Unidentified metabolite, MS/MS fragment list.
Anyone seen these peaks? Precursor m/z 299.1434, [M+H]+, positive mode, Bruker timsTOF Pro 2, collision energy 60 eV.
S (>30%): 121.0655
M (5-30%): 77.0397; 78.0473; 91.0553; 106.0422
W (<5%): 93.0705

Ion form [M+H]+; neutral M computed as 299.1434 - 1.0073 = 298.1361.
Only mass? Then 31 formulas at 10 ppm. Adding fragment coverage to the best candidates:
C22H18O +1.2 ppm, 100%
C19H19FO2 -2.6 ppm, 100%
C14H22N2O3S +3.4 ppm, 100%
Although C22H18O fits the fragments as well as C14H22N2O3S does, the formula is C14H22N2O3S (+3.4 ppm, RDBE 5).
Identify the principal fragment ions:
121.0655 C8H9O+, loss of C6H14N2O2S; methoxybenzyl
106.0422 C7H6O+, loss of C7H17N2O2S
91.0553 C7H7+, loss of C7H16N2O3S; benzyl/tropylium
78.0473 C6H6+, loss of C8H17N2O3S
77.0397 C6H5+, loss of C8H18N2O3S; phenyl
Formula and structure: C14H22N2O3S; COc1ccc(CNS(=O)(=O)N2CCCC(C)C2)cc1
